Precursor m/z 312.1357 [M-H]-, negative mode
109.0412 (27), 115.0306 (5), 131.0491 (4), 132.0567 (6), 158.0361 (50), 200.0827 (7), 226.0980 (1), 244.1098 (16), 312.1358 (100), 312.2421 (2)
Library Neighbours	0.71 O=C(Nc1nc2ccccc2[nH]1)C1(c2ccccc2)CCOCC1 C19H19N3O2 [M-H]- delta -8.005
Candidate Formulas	C17H19N3O3 (+1.1 ppm), C10H19N9OS (-1.1 ppm), C11H25Cl2N5O (-2.0 ppm), C15H24NO4P (-4.2 ppm), C13H25ClFNO4 (-8.4 ppm); 35 CHNOPSFCl formulas within 10 ppm
Formula	C17H19N3O3
Groups	amide; benzene ring
Smiles	O=C(Nc1cccc(-c2noc(C3CC3)n2)c1)C1CCOCC1
Instrument	Bruker timsTOF Pro 2
Collision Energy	stepped 20/40/60 eV
Ccs	185.7
